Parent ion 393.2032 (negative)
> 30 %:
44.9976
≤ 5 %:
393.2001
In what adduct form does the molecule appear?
[M+HCOO]-
Anyone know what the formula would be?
C19H28N2O4
Give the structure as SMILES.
COc1ccc(C2(CNC(=O)NC3CCOCC3)CCOCC2)cc1
MS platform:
Orbitrap ID-X, MSn scans merged into one pseudo-MS2
Collision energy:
merged NCE 15/20/40/60
